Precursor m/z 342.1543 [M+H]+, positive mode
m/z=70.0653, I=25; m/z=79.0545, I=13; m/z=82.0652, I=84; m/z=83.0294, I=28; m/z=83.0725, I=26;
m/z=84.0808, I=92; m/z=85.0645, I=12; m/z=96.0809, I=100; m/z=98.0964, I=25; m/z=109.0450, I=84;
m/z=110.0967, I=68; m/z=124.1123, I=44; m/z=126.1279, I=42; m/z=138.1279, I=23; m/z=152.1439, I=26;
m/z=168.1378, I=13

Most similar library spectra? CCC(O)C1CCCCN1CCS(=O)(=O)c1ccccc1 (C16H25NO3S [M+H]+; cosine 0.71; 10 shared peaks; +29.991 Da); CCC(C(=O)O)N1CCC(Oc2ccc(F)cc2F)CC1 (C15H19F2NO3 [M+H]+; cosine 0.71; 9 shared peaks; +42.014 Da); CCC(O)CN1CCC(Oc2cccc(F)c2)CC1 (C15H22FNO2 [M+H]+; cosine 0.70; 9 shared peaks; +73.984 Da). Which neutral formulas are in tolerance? C17H24FNO3S (+2.7 ppm), C11H25Cl2N7O (-8.0 ppm), C15H24ClN5S (+8.6 ppm); 43 CHNOPSFCl formulas within 10 ppm. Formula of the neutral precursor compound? C17H24FNO3S. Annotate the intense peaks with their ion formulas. 110.0967 C7H12N+, 109.0450 C7H6F+, 96.0809 C6H10N+, 84.0808 C5H10N+, 82.0652 C5H8N+. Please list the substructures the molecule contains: sulfonamide; benzene ring; piperidine; aryl fluoride. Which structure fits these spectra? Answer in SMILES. Cc1cccc(S(=O)(=O)N2CCC(C3CCCOC3)CC2)c1F. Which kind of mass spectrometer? Bruker timsTOF Pro 2. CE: 60 eV. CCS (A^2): 177.2.
